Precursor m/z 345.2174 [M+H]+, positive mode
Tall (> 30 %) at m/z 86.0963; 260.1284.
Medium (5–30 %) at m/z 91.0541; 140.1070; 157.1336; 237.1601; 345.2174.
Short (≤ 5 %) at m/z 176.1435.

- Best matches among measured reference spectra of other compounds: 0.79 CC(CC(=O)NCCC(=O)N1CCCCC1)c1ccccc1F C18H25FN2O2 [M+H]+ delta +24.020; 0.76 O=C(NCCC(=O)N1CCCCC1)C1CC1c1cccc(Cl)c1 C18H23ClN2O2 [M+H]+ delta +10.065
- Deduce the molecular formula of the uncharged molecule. C20H28N2O3
- Neutral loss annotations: C5H11N (piperidine) to 260.1284
- Substructure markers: 91.0541 = benzyl/tropylium
- Which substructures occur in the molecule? amide; benzene ring; piperidine
- Translate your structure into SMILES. O=C(NCCC(=O)N1CCCCC1)C1CC(OCc2ccccc2)C1
- Compound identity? 3-(benzyloxy)-N-[3-oxo-3-(piperidin-1-yl)propyl]cyclobutane-1-carboxamide
- Instrument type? Orbitrap ID-X
- Which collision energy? NCE 20
